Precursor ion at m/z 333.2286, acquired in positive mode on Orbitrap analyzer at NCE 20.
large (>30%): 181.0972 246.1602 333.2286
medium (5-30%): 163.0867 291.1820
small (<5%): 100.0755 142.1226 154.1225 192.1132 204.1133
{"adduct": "[M+H]+", "formula": "C18H28N4O2", "fragments": "291.1820 C15H23N4O2+; 246.1602 C14H20N3O+; 181.0972 C9H13N2O2+", "smiles": "CC1CN(C(=O)c2nn(C)c3c2CCCC3)CC1N1CCOCC1"}
